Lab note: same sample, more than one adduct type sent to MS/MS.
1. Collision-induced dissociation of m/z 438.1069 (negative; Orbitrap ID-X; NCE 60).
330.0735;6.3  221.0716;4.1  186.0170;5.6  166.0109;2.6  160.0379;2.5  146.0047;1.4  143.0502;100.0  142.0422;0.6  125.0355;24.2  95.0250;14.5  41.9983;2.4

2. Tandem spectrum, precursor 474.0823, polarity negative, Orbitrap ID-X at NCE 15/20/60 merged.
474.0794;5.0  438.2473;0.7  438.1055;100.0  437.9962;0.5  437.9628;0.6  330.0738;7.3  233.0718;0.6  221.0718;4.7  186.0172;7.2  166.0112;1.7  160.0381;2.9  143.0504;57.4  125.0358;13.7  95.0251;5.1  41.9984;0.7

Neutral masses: 439.1142 from 438.1069 as [M-H]-, 439.1129 from 474.0823 as [M+Cl]-.
formula	C23H16F3N3O3
fragments	from the [M-H]- precursor, 221.0716 C14H9N2O-; 186.0170 C8H3F3NO-; 143.0502 C10H7O-; 125.0355 C5H5N2O2-; 95.0250 C4H3N2O-
smiles	O=C(Nc1cccc(C(F)(F)F)c1)c1cccc2cc(Oc3cc(CO)ncn3)ccc12
